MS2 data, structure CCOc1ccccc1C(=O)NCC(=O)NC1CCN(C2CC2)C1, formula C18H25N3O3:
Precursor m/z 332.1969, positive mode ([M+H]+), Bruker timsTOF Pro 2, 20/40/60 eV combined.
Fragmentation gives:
{"mz": [121.0288,121.0653,127.1234,131.0496,149.0602,206.0816,332.1973], "rel": [0.80,0.66,0.22,0.21,0.80,0.20,1.00]}
Ion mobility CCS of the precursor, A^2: 183.6
